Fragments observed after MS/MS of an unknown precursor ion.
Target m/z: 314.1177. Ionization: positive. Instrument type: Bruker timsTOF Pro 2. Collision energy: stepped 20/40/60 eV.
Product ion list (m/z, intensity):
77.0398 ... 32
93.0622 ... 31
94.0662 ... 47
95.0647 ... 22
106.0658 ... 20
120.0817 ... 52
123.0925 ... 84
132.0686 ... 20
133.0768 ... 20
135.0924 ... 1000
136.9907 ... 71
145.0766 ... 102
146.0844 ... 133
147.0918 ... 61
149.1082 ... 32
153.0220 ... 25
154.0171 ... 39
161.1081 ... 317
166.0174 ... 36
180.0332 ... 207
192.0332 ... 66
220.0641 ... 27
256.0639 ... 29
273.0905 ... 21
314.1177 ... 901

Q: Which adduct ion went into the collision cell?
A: [M+H]+
Q: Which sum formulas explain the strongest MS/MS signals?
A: 180.0332 C8H7ClN3+, 161.1081 C10H13N2+, 135.0924 C8H11N2+
Q: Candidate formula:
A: C16H16ClN5
Q: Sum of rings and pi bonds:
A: 11
Q: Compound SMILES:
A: Cc1nccc(C2CCCN(c3ccc(Cl)c(C#N)n3)C2)n1
